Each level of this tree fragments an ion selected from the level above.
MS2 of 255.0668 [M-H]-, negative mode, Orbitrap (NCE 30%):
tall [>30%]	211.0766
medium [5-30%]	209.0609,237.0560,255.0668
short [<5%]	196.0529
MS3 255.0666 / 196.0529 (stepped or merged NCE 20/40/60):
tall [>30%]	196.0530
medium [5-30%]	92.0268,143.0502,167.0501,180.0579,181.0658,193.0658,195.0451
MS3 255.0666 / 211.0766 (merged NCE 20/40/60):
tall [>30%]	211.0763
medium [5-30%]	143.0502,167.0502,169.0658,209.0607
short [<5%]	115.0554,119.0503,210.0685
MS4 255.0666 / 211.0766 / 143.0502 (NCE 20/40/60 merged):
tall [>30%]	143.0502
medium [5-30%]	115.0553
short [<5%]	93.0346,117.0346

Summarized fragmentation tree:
C15H11O4-, minus C2H3O2 gives C13H8O2-
C15H11O4-, minus CO2 gives C14H11O2-
What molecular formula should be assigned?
C15H12O4
Compound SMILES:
C1(c2ccc(O)cc2)Cc2cccc(O)c2C(=O)O1
Substance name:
Hydrangenol
